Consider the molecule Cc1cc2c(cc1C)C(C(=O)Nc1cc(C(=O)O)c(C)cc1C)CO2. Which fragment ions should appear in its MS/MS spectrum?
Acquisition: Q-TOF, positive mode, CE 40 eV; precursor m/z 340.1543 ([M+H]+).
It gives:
147.081; 100.0
119.086; 71.8
175.076; 35.1
91.055; 18.0
122.097; 7.2
107.074; 6.2
235.136; 5.5
132.057; 5.5
117.070; 5.1
131.086; 4.6
105.070; 4.5
250.159; 4.3
166.087; 4.2
103.055; 3.9
116.062; 3.9
Ion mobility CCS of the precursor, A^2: 187.3
